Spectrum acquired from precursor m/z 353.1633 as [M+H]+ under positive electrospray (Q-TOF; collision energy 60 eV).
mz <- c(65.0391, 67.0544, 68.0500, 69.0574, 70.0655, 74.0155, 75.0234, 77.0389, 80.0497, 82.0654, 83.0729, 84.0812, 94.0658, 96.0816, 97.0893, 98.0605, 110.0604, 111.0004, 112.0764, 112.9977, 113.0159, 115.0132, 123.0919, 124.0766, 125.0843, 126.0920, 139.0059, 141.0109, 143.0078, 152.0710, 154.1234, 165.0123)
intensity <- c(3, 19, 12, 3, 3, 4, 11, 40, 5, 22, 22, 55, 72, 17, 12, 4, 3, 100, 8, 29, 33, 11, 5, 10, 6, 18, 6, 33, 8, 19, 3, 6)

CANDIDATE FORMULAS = C9H18F6N8 (+0.5 ppm), C18H25ClN2O3 (+1.9 ppm), C18H28Cl2F2 (+6.8 ppm); 60 CHNOPSFCl formulas within 10 ppm
FORMULA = C18H25ClN2O3
FRAGMENTS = 111.0004 C6H4Cl+, 94.0658 C6H8N+, 84.0812 C5H10N+
NAME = 1-[2-(4-chlorophenoxy)acetyl]-N-(2-methylpropyl)piperidine-3-carboxamide
SMILES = CC(C)CNC(=O)C1CCCN(C(=O)COc2ccc(Cl)cc2)C1
